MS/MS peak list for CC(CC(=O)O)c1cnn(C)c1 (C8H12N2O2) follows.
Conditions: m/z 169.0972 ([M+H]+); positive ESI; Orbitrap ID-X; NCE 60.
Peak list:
{42.0337: 50 / 45.0333: 29 / 56.0492: 26 / 68.0491: 37 / 82.0647: 24 / 83.0600: 39 / 97.0756: 24 / 109.0756: 100}
